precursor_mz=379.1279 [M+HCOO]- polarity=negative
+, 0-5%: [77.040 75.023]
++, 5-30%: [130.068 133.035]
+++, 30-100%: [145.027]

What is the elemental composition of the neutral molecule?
C18H17F3N2O
Major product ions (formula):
145.027 C7H4F3-; 77.040 C6H5-
Structural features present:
urea; benzene ring; trifluoromethyl
Best-matching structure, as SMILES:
O=C(NCc1ccc(C(F)(F)F)cc1)NC1CCc2ccccc21
MS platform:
Bruker timsTOF Pro 2
Collision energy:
60 eV
Collision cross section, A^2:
190.5
